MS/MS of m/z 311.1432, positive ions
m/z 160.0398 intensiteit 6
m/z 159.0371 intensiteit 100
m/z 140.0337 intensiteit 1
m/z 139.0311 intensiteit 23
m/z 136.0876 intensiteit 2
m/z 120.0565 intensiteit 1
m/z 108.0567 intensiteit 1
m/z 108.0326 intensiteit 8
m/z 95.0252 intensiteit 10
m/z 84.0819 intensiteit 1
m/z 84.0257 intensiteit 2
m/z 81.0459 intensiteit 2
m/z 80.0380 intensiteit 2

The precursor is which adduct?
[M+H]+
Formula:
C13H16F2N6O
Write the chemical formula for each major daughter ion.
159.0371 C6H5F2N2O+; 139.0311 C6H4FN2O+; 95.0252 C4H3N2O+
Best-matching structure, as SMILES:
O=C(c1ccn(CC(F)F)n1)N1CCCCC1c1nc[nH]n1
MS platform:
Bruker timsTOF Pro 2
Collision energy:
60 eV
Collision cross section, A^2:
167.9
